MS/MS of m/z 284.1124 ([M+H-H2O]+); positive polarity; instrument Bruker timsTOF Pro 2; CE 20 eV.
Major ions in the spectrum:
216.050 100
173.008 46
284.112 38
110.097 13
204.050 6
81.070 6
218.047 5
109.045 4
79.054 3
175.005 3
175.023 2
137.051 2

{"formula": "C14H20FNO3S", "smiles": "c1cc(F)c(S(=O)(=O)N(C)CC2(O)CCCC2)cc1C"}
